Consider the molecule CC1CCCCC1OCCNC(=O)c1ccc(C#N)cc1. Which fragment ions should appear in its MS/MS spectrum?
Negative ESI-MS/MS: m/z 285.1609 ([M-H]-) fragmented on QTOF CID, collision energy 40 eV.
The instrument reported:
strong (>30%): 102.035 111.082
medium (5-30%): 109.067 113.097
weak (<5%): 171.057
Ion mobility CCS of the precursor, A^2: 176.2
